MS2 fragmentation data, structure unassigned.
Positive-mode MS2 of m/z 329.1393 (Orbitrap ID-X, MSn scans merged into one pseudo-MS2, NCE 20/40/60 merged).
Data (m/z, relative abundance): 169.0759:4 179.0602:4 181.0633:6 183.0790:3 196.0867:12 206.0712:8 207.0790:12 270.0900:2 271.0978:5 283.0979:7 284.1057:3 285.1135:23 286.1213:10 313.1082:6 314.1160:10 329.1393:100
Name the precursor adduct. [M+H]+. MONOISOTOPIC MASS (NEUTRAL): 328.1324. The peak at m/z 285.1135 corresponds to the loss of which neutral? C2H4O. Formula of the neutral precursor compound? C20H16N4O. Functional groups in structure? methoxy; aniline nitrogen; nitrile; benzene ring; pyridine; imidazole. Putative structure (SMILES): COc1cccc(Nc2cc(C)c(C#N)c3nc4ccccc4n23)c1.
